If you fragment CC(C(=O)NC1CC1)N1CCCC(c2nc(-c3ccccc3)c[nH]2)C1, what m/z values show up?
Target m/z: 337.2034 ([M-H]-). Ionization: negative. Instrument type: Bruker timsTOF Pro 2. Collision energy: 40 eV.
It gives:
252.151 (100, C16H18N3-), 226.135 (50, C14H16N3-), 169.078 (14, C11H9N2-), 197.109 (13, C13H13N2-), 209.110 (7, C14H13N2-), 337.203 (4, C20H25N4O-)
Ion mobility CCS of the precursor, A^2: 186.2
